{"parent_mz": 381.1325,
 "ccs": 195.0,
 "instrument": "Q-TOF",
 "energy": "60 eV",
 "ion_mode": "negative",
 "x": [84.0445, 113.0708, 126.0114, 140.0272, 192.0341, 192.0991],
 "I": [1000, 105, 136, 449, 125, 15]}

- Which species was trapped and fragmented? [M+HCOO]-
- Formula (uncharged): C16H21ClN4O2
- Interpreted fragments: 192.0341 C9H7ClN3-, 140.0272 C7H7ClN-, 126.0114 C6H5ClN-, 113.0708 C5H9N2O-, 84.0445 C4H6NO-
- Identify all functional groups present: amide, aniline nitrogen, urea, benzene ring, pyrrolidine, aryl chloride
- Structure, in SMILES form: CC(=O)NC1CN(C(=O)NC2CCN(c3ccc(Cl)cc3)C2)C1
